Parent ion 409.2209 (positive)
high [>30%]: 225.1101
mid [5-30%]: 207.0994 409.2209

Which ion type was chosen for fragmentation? [M+Na]+. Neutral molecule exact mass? 386.2305. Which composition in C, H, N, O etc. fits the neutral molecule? C20H34O7. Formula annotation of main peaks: 225.1101 C10H18NaO4+, 207.0994 C10H16NaO3+. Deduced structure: C(C(C)OC(=O)C(C)C1CCC(CC(C)O)O1)C1CCC(C(C)C(=O)O)O1. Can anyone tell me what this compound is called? 2-[5-[2-[2-[5-(2-hydroxypropyl)oxolan-2-yl]propanoyloxy]propyl]oxolan-2-yl]propanoic acid. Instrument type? Orbitrap ID-X. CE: NCE 45%.
